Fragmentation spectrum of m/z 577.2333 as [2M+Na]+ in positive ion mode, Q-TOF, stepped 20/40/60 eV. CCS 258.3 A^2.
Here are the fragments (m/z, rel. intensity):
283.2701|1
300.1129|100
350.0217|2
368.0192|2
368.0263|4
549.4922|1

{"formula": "C14H16FN3O2"}
